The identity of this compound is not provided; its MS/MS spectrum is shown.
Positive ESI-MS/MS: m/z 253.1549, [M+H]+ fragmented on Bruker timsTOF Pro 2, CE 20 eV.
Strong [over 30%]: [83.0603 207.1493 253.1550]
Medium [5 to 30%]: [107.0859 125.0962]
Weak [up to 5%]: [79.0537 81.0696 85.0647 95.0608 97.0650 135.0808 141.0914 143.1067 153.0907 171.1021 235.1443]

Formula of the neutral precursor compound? C13H20N2O3
Annotated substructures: carboxylic acid; pyrazole
Molecular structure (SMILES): Cc1cnn(C(C)(CC2CCOCC2)C(=O)O)c1
